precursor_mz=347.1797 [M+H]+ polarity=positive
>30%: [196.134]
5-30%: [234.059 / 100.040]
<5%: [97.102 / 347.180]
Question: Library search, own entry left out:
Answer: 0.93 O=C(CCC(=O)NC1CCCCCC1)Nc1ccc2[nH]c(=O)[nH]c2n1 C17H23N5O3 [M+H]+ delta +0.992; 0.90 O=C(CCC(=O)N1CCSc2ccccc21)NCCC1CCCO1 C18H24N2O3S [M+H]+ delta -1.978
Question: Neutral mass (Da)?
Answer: 346.1715
Question: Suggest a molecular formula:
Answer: C19H26N2O2S
Question: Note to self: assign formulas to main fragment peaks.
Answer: 234.059 C12H12NO2S+; 196.134 C11H18NO2+; 100.040 C4H6NO2+
Question: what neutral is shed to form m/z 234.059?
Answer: C7H15N
Question: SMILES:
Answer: CCC1(CNC(=O)CCC(=O)N2CCSc3ccccc32)CCC1
Question: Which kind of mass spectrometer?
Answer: Bruker timsTOF Pro 2
Question: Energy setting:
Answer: 20 eV
Question: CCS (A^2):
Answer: 190.4
